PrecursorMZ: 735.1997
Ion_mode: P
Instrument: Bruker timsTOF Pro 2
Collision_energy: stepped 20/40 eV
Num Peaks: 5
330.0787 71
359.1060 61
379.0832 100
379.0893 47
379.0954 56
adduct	[2M+Na]+
formula	C18H17ClN4O2
precursor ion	C36H34Cl2N8NaO4+
